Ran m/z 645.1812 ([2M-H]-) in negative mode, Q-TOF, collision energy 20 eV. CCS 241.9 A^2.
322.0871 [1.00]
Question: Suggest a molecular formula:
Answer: C14H17N3O4S
